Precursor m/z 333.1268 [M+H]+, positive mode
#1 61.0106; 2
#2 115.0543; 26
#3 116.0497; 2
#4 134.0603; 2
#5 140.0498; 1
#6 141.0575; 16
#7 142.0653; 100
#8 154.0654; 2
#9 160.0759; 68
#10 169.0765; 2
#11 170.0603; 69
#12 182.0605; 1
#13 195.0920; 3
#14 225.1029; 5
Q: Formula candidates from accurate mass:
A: C17H20N2O3S (+0.2 ppm), C10H14F6N6 (+3.3 ppm), C14H18F2N2O5 (+3.4 ppm), C14H27ClF2S2 (-4.7 ppm); 38 CHNOPSFCl formulas within 5 ppm
Q: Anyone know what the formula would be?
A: C17H20N2O3S
Q: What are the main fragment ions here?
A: 225.1029 C14H13N2O+, 195.0920 C13H11N2+, 170.0603 C11H8NO+, 160.0759 C10H10NO+, 142.0653 C10H8N+
Q: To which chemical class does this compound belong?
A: Organic acids and derivatives > Carboxylic acids and derivatives > Amino acids, peptides, and analogues
Q: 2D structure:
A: COC(=O)C(CCSC)NC(=O)c1cccc(-n2cccc2)c1
Q: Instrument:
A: Orbitrap ID-X
Q: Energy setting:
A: NCE 60
